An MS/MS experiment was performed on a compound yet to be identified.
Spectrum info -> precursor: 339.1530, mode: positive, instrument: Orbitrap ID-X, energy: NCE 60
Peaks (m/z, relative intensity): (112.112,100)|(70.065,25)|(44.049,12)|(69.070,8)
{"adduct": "[M+H]+", "formula": "C20H22N2OS", "smiles": "CC1CCN(CC(=O)N2c3ccccc3Sc3ccccc32)CC1"}
